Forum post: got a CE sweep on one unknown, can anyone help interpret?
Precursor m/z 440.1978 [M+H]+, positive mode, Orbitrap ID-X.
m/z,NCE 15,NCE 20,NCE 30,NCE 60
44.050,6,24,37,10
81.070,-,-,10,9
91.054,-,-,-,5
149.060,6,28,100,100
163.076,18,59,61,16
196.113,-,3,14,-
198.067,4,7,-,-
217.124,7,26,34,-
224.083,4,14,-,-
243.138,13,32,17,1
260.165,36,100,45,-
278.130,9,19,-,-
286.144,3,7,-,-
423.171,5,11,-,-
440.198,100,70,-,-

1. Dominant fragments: 423.171 C24H24FN2O4+; 278.130 C14H17FN3O2+; 260.165 C16H22NO2+; 243.138 C16H19O2+; 224.083 C10H11FN3O2+; 44.050 C2H6N+
2. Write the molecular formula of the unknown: C24H26FN3O4
3. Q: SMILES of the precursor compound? CC1c2cc3c(cc2C2(CCCC2)CN1C(=O)Nc1ccc(F)c(C(N)=O)c1)OCCO3
